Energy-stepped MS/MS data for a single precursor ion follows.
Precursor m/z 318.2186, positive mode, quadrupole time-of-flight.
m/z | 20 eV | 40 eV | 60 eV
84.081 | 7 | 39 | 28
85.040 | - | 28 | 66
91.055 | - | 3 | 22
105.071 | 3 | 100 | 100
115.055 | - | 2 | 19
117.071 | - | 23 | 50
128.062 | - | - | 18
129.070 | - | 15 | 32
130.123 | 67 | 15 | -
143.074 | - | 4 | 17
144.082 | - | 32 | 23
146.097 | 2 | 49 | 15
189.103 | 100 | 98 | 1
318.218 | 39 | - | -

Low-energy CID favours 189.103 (C11H13N2O+), whereas high-energy CID favours 105.071 (C8H9+).
1. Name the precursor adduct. [M+H]+
2. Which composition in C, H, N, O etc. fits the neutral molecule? C18H27N3O2
3. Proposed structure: CCOC1CCN(C(=O)NCC2Cc3ccccc3CN2)CC1
4. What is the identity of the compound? 4-ethoxy-N-[(1,2,3,4-tetrahydroisoquinolin-3-yl)methyl]piperidine-1-carboxamide
